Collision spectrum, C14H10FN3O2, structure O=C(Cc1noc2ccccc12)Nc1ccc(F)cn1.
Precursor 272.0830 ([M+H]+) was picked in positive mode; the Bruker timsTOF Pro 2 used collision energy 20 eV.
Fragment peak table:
113.0512;100
272.0835;37
132.0450;22
160.0400;17
254.0733;13
139.0307;4
96.0248;2
Collision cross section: 158.2
